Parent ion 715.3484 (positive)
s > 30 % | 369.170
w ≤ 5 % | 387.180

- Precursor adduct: [2M+Na]+
- Give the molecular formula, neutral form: C21H22N4O
- MS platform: Bruker timsTOF Pro 2
- Energy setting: 40 eV
- Collision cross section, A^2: 274.2
